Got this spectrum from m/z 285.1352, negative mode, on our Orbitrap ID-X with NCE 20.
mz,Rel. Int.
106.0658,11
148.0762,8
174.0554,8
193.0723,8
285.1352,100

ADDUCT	[M-H]-
FORMULA	C15H18N4O2
SMILES	Cc1ccc(C(=O)NCC(=O)NCc2ccn(C)n2)cc1
